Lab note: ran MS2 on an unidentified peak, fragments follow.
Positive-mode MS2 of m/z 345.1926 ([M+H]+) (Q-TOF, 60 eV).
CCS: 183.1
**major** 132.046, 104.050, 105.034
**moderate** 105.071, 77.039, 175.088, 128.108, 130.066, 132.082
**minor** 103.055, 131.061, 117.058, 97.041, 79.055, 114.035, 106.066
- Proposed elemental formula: C18H24N4O3
- Molecular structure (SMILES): Cc1noc(-c2ccccc2)c1NC(=O)NCCN1CCOC(C)C1
